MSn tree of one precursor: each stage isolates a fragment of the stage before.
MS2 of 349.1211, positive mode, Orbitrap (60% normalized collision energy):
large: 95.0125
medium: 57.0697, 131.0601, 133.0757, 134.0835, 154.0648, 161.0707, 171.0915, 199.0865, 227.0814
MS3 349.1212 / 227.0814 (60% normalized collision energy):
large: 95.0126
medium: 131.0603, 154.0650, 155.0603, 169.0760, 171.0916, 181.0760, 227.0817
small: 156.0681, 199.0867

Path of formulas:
C17H21N2O4S+, minus C4H10O2S gives C13H11N2O2+
Adduct: [M+H]+
Formula: C17H20N2O4S
Smiles: CC(C)CS(=O)(=O)Nc1ccc2c(c1)N(C(=O)c1ccco1)CC2
